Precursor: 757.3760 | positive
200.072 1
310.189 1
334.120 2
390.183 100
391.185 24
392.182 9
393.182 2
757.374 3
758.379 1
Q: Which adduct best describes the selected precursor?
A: [2M+Na]+
Q: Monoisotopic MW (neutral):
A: 367.1930
Q: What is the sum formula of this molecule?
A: C18H29N3O3S
Q: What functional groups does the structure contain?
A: amide; sulfone; pyrazole
Q: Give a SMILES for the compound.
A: CN(C(=O)c1cc(C2CC2)n(C(C)(C)C)n1)C1CCCC1S(C)(=O)=O
Q: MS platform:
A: Bruker timsTOF Pro 2
Q: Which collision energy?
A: stepped 20/40/60 eV
Q: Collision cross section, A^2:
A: 268.7
